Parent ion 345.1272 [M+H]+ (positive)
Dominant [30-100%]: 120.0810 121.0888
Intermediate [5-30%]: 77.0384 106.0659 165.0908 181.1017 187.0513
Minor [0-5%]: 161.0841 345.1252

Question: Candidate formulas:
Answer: C18H20N2O3S (+1.3 ppm), C12H26Cl2N4OS (-1.5 ppm), C12H22F2N2O5S (-5.3 ppm), C10H16F4N6O3 (-6.0 ppm), C11H20F3N4O3P (-7.5 ppm); 81 CHNOPSFCl formulas within 10 ppm
Question: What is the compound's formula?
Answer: C18H20N2O3S
Question: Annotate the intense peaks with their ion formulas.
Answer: 121.0888 C8H11N+; 120.0810 C8H10N+; 106.0659 C7H8N+; 77.0384 C6H5+
Question: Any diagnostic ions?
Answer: 77.0384 = phenyl
Question: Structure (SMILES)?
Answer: Cc1ccc(NS(=O)(=O)c2ccc(NC(=O)C3CC3)cc2)c(C)c1
Question: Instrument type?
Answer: Bruker timsTOF Pro 2
Question: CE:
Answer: 20/40/60 eV combined
Question: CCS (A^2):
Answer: 265.5
